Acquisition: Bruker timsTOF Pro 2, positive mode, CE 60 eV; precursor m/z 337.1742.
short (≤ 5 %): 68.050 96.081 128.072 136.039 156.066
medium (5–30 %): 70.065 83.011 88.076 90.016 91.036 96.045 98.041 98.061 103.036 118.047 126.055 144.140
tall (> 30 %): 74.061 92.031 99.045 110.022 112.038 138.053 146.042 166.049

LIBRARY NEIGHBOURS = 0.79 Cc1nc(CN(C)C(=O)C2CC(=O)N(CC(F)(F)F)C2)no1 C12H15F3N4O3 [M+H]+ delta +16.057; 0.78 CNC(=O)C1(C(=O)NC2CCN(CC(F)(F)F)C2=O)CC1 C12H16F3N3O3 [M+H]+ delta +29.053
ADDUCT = [M+H]+
FORMULA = C15H23F3N2O3
GROUPS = amide, lactam, morpholine, trifluoromethyl
SMILES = CC(C)(C)C1CN(C(=O)C2CC(=O)N(CC(F)(F)F)C2)CCO1
NAME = 4-(2-tert-butylmorpholine-4-carbonyl)-1-(2,2,2-trifluoroethyl)pyrrolidin-2-one
